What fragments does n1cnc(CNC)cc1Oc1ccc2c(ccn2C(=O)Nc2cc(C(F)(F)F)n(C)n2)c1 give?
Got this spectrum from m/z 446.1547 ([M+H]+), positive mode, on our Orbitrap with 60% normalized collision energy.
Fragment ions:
44.0495 [140] [C2H6N+] 70.0287 [1000] 96.0443 [124] 122.0712 [114] [C6H8N3+] 123.0791 [135] 134.0600 [164] [C8H8NO+] 143.0604 [368] [C9H7N2+] 157.0761 [209] 169.0762 [151] 184.0872 [136] [C11H10N3+] 197.0709 [122] 212.0820 [857] [C12H10N3O+]
